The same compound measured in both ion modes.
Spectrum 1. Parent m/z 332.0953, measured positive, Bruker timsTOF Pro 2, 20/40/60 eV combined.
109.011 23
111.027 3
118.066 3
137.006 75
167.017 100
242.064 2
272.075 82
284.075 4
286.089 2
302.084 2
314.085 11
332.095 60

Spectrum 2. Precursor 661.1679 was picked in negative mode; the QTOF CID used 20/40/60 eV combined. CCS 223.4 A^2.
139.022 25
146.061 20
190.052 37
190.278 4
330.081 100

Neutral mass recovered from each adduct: 331.0880 from 332.0953 as [M+H]+, 331.0876 from 661.1679 as [2M-H]-.
FORMULA	C17H17NO4S
FRAGMENTS	from the [M+H]+ precursor, 314.085 C17H16NO3S+, 272.075 C15H14NO2S+, 167.017 C8H7O2S+, 137.006 C7H5OS+, 109.011 C6H5S+
SMILES	O=C(O)CCc1ccc(NC(=O)c2cc3c(s2)CCOC3)cc1
